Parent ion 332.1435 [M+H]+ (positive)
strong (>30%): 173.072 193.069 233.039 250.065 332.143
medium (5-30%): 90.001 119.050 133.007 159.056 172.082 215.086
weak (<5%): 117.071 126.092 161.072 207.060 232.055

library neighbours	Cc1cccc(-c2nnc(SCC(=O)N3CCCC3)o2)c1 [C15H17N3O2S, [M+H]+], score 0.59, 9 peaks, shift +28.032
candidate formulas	C8H23FN7O2PS (+2.0 ppm), C17H21N3O2S (+2.3 ppm), C12H22ClN7S (+4.9 ppm); 55 CHNOPSFCl formulas within 10 ppm
formula	C17H21N3O2S
fragments	250.065 C11H12N3O2S+; 233.039 C11H9N2O2S+; 159.056 C9H7N2O+
groups	amide, thioether, benzene ring
smiles	Cc1ccccc1-c1nnc(SCC(=O)NC2CCCCC2)o1
instrument	Bruker timsTOF Pro 2
collision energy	20 eV
ccs	187.0
